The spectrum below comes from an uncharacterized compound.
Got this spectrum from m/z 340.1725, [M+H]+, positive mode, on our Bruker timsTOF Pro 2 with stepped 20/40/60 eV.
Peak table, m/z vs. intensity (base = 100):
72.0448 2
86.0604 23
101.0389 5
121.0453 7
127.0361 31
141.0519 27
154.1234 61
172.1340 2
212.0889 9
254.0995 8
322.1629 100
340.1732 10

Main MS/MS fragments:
322.1629 C18H22F2NO2+, 254.0995 C13H14F2NO2+, 212.0889 C11H12F2NO+, 154.1234 C9H16NO+, 141.0519 C8H7F2+, 127.0361 C7H5F2+, 121.0453 C8H6F+, 86.0604 C4H8NO+
Annotated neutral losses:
H2O (water) to 322.1629
Determine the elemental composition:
C18H23F2NO3
IHD?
7
Functional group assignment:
amide, alcohol, benzene ring, morpholine, aryl fluoride
Deduced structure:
O=C(CCc1ccc(F)cc1F)N1CCOCC1C1CCCC1O
